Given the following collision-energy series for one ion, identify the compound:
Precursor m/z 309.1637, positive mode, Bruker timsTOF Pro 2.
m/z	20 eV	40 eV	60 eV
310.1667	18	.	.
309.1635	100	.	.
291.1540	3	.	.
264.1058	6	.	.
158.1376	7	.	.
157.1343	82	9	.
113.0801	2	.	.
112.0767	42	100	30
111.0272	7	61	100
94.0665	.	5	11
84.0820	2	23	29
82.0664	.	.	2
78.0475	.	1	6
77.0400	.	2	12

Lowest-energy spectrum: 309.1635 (C16H25N2O2S+) on top. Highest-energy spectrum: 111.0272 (C6H7S+) on top.
- How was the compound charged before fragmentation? [M+H]+
- What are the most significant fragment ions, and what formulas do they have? 157.1343 C8H17N2O+, 112.0767 C6H10NO+, 111.0272 C6H7S+, 94.0665 C6H8N+, 84.0820 C5H10N+, 77.0400 C6H5+
- Which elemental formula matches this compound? C16H24N2O2S
- Report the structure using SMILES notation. Cc1ccc(CCC(=O)N2CCC(C(=O)N(C)C)CC2)s1
- Any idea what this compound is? N,N-dimethyl-1-[3-(5-methylthiophen-2-yl)propanoyl]piperidine-4-carboxamide
